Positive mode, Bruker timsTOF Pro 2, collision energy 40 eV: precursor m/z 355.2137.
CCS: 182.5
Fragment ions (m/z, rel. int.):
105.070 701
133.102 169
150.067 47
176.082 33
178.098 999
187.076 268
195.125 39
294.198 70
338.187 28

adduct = [M+H]+
neutral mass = 354.2056
precursor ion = C20H27N4O2+
fragments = 294.198 C19H24N3+; 195.125 C9H15N4O+; 178.098 C9H12N3O+; 176.082 C9H10N3O+; 150.067 C7H8N3O+; 133.102 C10H13+; 105.070 C8H9+
formula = C20H26N4O2
rdbe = 10
groups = amide; benzene ring; piperidine; imidazole
smiles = Cc1ccccc1CC(C)C(=O)N1CCC(c2nc(C(N)=O)c[nH]2)CC1
